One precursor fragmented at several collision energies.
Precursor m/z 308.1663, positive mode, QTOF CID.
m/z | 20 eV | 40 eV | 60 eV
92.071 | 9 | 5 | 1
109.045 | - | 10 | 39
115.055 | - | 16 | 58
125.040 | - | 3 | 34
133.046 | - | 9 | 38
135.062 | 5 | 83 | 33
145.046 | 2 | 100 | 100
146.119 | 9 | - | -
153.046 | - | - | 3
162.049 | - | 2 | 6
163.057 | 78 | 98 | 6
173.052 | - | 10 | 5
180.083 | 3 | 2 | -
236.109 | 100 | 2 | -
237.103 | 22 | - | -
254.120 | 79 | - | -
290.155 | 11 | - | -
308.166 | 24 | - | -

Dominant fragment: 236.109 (C13H15FNO2+) at low energy, 145.046 (C10H6F+) at high energy.
Q: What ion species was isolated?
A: [M+H]+
Q: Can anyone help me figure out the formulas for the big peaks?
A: 290.155 C17H21FNO2+, 254.120 C13H17FNO3+, 236.109 C13H15FNO2+, 163.057 C10H8FO+, 145.046 C10H6F+, 135.062 C9H8F+, 133.046 C9H6F+, 109.045 C7H6F+
Q: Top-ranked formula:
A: C17H22FNO3
Q: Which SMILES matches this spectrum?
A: O=C(NCC(O)COCC1CC1)C1CC1c1ccccc1F
